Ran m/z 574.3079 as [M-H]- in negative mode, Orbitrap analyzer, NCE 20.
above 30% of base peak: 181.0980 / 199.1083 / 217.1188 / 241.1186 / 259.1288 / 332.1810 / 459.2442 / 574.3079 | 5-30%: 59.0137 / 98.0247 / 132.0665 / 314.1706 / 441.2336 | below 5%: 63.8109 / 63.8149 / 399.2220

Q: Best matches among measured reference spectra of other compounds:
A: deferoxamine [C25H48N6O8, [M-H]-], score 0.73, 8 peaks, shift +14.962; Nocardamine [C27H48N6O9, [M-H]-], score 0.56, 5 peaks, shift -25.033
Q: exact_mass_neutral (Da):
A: 575.3166
Q: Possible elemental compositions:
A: C20H46ClN9O8 (-1.1 ppm), C27H47F2N5O2S2 (+2.2 ppm), C25H45N5O10 (-2.5 ppm), C31H43F2N3O5 (-3.3 ppm), C23H48Cl2FN7O4 (+4.0 ppm); 131 CHNOPSFCl formulas within 5 ppm
Q: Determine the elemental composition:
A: C25H45N5O10
Q: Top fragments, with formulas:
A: 259.1288 C11H19N2O5-; 241.1186 C11H17N2O4-; 217.1188 C9H17N2O4-; 199.1083 C9H15N2O3-; 181.0980 C9H13N2O2-
Q: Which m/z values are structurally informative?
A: 59.0137 = acetate or sugar cross-ring ion
Q: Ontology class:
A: Fatty Acyls / Fatty amides
Q: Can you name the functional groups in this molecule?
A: carboxylic acid, amide
Q: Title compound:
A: MFO-1
Q: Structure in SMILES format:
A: CC(=O)N(O)CCCCCNC(=O)CCC(=O)N(O)CCCCCNC(=O)CCC(=O)N(O)CCCCC(=O)O
